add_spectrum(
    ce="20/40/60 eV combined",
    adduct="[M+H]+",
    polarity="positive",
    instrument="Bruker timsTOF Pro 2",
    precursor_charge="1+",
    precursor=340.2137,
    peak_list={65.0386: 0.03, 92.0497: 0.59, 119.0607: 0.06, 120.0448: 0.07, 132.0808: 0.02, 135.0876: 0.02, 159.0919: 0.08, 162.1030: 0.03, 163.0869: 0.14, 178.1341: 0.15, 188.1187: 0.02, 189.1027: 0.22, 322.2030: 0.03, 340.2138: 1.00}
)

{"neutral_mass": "339.2059", "precursor_ion": "C19H26N5O+", "fragments": "189.1027 C11H13N2O+; 178.1341 C10H16N3+; 92.0497 C6H6N+", "formula": "C19H25N5O", "rdbe": "10", "groups": "amide, aniline nitrogen, pyridine, piperazine, pyrimidine", "smiles": "Cc1cccc(C(=O)N2CCN(c3cc(C)nc(C(C)C)n3)CC2)n1"}
